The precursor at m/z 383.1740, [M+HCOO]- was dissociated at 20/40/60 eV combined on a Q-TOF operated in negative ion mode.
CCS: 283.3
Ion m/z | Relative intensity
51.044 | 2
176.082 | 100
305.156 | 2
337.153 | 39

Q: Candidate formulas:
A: C14H28FN2O4P (-3.8 ppm), C19H22N4O2 (+4.5 ppm), C15H27FO7 (+5.1 ppm), C14H23ClN8 (+7.0 ppm), C14H22F4N4O (+8.3 ppm); 36 CHNOPSFCl formulas within 10 ppm
Q: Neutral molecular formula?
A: C19H22N4O2
Q: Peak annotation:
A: 176.082 C9H10N3O-
Q: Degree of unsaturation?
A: 11
Q: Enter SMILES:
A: C1(c2cc(NC(=O)c3ccc4c(c3)CCC(=O)N4C)n[nH]2)CCCC1
